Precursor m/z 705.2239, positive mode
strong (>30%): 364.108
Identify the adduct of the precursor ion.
[2M+Na]+
Anyone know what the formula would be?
C18H16FN3O3
Instrument:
Bruker timsTOF Pro 2
CE:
40 eV
Collision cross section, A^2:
250.2
